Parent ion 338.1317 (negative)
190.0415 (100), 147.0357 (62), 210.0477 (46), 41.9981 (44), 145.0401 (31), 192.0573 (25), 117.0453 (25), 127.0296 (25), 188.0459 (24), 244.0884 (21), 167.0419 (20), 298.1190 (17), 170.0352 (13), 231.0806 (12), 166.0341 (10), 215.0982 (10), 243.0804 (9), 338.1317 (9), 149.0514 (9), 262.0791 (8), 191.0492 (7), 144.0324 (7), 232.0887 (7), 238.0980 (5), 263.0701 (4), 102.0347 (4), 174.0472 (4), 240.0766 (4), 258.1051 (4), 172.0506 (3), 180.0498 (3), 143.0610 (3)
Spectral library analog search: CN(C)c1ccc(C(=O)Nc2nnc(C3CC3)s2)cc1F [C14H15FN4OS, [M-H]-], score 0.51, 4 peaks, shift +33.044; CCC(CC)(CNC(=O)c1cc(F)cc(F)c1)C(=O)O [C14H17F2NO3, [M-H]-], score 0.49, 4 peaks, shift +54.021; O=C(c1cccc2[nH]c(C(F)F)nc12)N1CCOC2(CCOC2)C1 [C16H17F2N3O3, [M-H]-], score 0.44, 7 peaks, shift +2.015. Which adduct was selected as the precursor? [M-H]-. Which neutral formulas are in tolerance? C16H19F2N3O3 (-1.4 ppm), C11H25N5O3S2 (-2.7 ppm), C11H22F5N3OS (-4.1 ppm); 28 CHNOPSFCl formulas within 5 ppm. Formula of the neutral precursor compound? C16H19F2N3O3. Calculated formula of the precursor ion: C16H18F2N3O3-. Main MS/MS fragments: 192.0573 C9H7FN3O-, 147.0357 C8H4FN2-, 145.0401 C8H5N2O-, 117.0453 C7H5N2-, 41.9981 CNO-. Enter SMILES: O=C(NC1(CCO)CCOCC1)c1cccc2[nH]c(C(F)F)nc12. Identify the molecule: 2-(difluoromethyl)-N-[4-(2-hydroxyethyl)oxan-4-yl]-1H-1,3-benzodiazole-4-carboxamide. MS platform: Orbitrap ID-X. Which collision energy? NCE 60%.
